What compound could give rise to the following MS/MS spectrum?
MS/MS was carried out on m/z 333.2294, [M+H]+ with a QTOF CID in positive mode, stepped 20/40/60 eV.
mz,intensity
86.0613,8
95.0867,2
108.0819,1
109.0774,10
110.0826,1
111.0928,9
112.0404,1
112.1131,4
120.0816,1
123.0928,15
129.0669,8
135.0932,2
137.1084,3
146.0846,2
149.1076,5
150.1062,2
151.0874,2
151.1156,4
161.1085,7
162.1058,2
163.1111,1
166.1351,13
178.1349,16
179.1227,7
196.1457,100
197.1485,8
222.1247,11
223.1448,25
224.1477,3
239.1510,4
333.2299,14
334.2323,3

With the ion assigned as [M+H]+, the free molecule has mass 333.2294 - 1.0073 = 332.2221.
Against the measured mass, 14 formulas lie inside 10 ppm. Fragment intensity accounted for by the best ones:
C11H28N10S +0.6 ppm, 75%
C16H33N2O3P -2.3 ppm, 81%
C18H28N4O2 +2.7 ppm, 91%
C11H25FN10O +7.3 ppm, 91%
Candidate C18H28N4O2 preferred (+2.7 ppm, RDBE 7); candidates such as C11H25FN10O achieve the same coverage only with more heteroatom kinds.
Taking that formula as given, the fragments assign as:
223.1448 C12H19N2O2+, loss of C6H10N2
222.1247 C11H16N3O2+, loss of C7H13N
196.1457 C10H18N3O+, loss of C8H11NO
178.1349 C10H16N3+, loss of C8H13NO2
166.1351 C9H16N3+, loss of C9H13NO2
123.0928 C7H11N2+, loss of C11H18N2O2
111.0928 C6H11N2+, loss of C12H18N2O2
109.0774 C6H9N2+, loss of C12H20N2O2
86.0613 C4H8NO+, loss of C14H21N3O
These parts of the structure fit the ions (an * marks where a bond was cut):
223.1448 *C1OCCC1NC(=O)NCC1(C2CC2)CC1
222.1247 *C(=O)NC1CCOC1c1c(C)nn(C)c1C
196.1457 *NC1CCOC1c1c(C)nn(C)c1C
123.0928 *C(*)c1c(C)nn(C)c1C
What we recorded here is 3-({[1,1'-bi(cyclopropane)]-1-yl}methyl)-1-[(2R,3S)-2-(1,3,5-trimethyl-1H-pyrazol-4-yl)oxolan-3-yl]urea, with formula C18H28N4O2 and SMILES Cc1nn(C)c(C)c1C1OCCC1NC(=O)NCC1(C2CC2)CC1.
